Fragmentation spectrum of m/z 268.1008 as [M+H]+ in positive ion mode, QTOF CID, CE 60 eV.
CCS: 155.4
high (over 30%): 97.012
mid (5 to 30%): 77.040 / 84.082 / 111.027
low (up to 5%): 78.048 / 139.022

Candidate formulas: C11H11F2N5O (+1.3 ppm), C13H17NO3S (+2.3 ppm), C9H16F2N3O2P (-4.9 ppm), C9H17NO8 (-7.1 ppm), C5H13F4N5O3 (-7.2 ppm); 16 CHNOPSFCl formulas within 10 ppm. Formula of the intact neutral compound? C13H17NO3S. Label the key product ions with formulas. 111.027 C6H7S+; 97.012 C5H5S+; 84.082 C5H10N+; 77.040 C6H5+. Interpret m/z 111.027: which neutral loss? C7H11NO3. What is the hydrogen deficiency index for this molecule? 6. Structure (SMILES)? C1CC1C(C)(NC(=O)CCc1ccsc1)C(=O)O.
